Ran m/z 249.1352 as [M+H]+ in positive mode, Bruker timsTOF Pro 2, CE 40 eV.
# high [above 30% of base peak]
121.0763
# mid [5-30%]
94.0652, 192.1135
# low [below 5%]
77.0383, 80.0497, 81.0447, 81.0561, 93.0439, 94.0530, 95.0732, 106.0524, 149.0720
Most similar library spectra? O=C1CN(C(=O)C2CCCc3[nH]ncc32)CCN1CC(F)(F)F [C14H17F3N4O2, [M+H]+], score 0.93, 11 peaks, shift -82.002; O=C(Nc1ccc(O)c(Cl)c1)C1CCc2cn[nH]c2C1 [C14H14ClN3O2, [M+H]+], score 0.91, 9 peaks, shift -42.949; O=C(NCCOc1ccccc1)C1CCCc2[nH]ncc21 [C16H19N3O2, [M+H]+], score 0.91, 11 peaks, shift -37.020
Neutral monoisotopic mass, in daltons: 248.1273
Which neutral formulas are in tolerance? C12H16N4O2 (+2.4 ppm), C10H21N2O3P (-4.3 ppm), C12H24OS2 (+4.3 ppm), C11H21ClN2O2 (-5.0 ppm); 8 CHNOPSFCl formulas within 10 ppm
Provide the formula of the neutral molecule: C12H16N4O2
Connectivity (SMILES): O=C1CN(C(=O)C2CCCc3[nH]ncc32)CCN1
Identity: 4-(4,5,6,7-tetrahydro-1H-indazole-4-carbonyl)piperazin-2-one
